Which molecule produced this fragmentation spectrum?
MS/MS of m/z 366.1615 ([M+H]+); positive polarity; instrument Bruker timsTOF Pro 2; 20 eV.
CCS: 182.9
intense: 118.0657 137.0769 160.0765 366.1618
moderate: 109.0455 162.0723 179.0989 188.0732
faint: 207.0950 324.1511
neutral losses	C2H2O (ketene) to 324.1511
formula	C21H20FN3O2
smiles	CC(=O)N1c2ccccc2CC1c1nc(C(C)(C)c2cccc(F)c2)no1
